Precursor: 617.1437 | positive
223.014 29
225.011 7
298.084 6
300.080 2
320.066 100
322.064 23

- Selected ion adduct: [2M+Na]+
- MolecularFormula: C14H16ClNO4
- Which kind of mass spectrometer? Bruker timsTOF Pro 2
- CE: 20/40/60 eV combined
- Collision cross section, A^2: 228.3
